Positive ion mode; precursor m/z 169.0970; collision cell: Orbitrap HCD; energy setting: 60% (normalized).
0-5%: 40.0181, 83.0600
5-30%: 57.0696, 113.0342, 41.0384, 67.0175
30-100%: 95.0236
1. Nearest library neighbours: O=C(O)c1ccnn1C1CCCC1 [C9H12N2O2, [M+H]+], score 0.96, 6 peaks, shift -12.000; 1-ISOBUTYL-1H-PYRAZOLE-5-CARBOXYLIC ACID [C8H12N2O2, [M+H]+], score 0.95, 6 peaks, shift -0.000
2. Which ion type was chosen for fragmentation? [M+H]+
3. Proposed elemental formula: C8H12N2O2
4. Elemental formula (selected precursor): C8H13N2O2+
5. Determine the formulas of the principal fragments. 113.0342 C4H5N2O2+; 95.0236 C4H3N2O+; 57.0696 C4H9+; 41.0384 C3H5+
6. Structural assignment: CC(C)Cn1ccc(C(=O)O)n1
7. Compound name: 1-ISOBUTYL-1H-PYRAZOLE-3-CARBOXYLIC ACID
